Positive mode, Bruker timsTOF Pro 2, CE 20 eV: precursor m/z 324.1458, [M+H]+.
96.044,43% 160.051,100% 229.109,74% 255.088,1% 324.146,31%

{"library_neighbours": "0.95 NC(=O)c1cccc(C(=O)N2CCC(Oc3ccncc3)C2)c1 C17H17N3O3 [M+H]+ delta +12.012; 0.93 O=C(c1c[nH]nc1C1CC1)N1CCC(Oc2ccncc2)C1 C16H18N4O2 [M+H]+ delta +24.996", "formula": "C17H17N5O2", "smiles": "Cn1cnc2cc(C(=O)N3CCC(Oc4ccncc4)C3)cnc21", "name": "4-{[(3R)-1-{3-methyl-3H-imidazo[4,5-b]pyridine-6-carbonyl}pyrrolidin-3-yl]oxy}pyridine"}
